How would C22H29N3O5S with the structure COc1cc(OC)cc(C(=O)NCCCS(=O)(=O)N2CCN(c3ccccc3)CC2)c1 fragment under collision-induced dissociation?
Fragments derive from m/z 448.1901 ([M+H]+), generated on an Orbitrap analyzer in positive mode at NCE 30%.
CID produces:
# Peak m/z;I;ion
165.054;100;C9H9O3+
286.074;51;C12H16NO5S+
222.112;37;C12H16NO3+
163.123;21;C10H15N2+
164.070;11;C9H10NO2+
162.115;8;C10H14N2+
161.107;4;C10H13N2+
384.228;3;
120.080;2;C8H10N+
